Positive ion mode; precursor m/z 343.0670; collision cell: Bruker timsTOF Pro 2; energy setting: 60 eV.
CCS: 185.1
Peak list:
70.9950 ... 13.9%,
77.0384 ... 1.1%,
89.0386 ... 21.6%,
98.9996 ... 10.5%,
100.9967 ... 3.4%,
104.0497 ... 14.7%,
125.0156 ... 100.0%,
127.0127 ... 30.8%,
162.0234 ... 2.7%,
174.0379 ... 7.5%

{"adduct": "[M+H]+", "formula": "C18H15ClN2OS", "smiles": "O=C(Cc1csc(-c2ccccc2)n1)NCc1ccc(Cl)cc1", "name": "N-[(4-chlorophenyl)methyl]-2-(2-phenyl-1,3-thiazol-4-yl)acetamide"}
